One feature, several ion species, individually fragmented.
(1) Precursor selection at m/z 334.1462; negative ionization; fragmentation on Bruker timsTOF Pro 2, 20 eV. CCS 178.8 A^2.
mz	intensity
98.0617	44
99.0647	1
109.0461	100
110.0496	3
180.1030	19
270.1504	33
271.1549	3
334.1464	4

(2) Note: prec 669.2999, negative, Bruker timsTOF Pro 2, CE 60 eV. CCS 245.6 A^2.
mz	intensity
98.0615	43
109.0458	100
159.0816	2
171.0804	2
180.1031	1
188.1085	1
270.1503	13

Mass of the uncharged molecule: 335.1535 from 334.1462 as [M-H]-, 335.1536 from 669.2999 as [2M-H]-.
1. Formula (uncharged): C18H22FNO4
2. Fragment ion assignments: from the [2M-H]- precursor, 270.1503 C17H20NO2-; 109.0458 C7H6F-; 98.0615 C5H8NO-
3. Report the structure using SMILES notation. C1CCC1(C(=O)O)C(=O)N1CCC(O)(Cc2ccccc2F)CC1
